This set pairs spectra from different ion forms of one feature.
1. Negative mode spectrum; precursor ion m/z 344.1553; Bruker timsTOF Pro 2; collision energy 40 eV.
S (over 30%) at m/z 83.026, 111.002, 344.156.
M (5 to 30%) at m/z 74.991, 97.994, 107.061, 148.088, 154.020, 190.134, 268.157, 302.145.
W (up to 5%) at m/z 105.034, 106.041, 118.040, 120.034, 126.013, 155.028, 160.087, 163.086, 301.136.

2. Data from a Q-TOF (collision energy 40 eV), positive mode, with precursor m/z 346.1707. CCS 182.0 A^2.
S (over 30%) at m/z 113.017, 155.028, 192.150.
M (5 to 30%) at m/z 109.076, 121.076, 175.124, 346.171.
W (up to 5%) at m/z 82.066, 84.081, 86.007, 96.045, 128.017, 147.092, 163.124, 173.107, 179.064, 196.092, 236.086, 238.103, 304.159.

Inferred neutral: 345.1626 from 344.1553 as [M-H]-, 345.1634 from 346.1707 as [M+H]+
Candidate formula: C17H23N5OS. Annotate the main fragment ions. from the [M+H]+ precursor, 192.150 C11H18N3+, 175.124 C11H15N2+, 155.028 C6H7N2OS+, 121.076 C7H9N2+, 113.017 C4H5N2S+. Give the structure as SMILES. CC(=O)Nc1nc(CN2CCC(CNc3cc(C)ccn3)C2)cs1.
